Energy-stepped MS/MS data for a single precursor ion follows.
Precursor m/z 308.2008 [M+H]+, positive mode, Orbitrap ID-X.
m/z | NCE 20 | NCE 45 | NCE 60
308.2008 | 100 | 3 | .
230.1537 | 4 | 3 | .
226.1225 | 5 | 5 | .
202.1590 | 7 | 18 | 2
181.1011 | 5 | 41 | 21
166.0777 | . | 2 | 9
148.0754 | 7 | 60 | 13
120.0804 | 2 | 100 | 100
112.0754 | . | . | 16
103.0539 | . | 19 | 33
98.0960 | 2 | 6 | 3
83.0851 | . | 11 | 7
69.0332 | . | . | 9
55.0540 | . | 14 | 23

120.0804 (C8H10N+) becomes the base peak at high energy, while 308.2008 (C21H26NO+) holds that role at low energy.
- Proposed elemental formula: C21H25NO
- Which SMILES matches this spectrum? CC(C(=O)NC1CCCCC1)(c1ccccc1)c1ccccc1
